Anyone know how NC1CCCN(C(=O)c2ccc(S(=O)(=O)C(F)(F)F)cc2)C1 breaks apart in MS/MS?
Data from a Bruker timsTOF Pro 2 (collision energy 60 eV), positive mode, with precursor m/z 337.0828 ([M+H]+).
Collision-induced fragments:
<masses>76.0307 104.0259 159.1036 187.0996 236.9835</masses>
<heights>17 100 3 6 4</heights>
<ann>"C6H4+" "C7H4O+" "" "C12H13NO+" "C8H4F3O3S+"</ann>
